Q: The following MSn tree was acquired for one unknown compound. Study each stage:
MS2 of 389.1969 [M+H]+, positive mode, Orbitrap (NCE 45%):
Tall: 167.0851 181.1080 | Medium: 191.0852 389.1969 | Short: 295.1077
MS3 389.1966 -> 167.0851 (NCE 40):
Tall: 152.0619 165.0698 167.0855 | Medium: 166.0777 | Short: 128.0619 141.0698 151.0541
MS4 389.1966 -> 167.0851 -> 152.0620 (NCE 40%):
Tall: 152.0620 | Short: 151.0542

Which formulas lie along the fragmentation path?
C23H25N4O2+ -(C10H14N4O2)-> C13H11+ -(CH3)-> C12H8+
- Molecular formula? C23H24N4O2
- Elucidated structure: O=C(CC(c1ccccc1)c1ccccc1)Nc1cc(N2CCOCC2)ncn1
